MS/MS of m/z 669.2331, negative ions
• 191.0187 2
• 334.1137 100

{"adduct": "[2M-H]-", "neutral_mass": "335.1205", "formula": "C12H16F3N5O3", "smiles": "CC1CN(C(=O)NCc2nc(C(F)(F)F)n[nH]2)CCC1C(=O)O", "instrument": "Bruker timsTOF Pro 2", "collision_energy": "20 eV", "ccs": "236.0"}
